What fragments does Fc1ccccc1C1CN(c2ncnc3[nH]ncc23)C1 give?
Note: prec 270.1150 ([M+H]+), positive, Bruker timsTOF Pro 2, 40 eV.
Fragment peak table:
93.0454 : 49 / 109.0453 : 299 / 115.0547 : 56 / 119.0356 : 96 / 120.0561 : 20 / 121.0516 : 61 / 133.0453 : 31 / 135.0610 : 58 / 148.0623 : 999 / 160.0624 : 53 / 229.0889 : 25
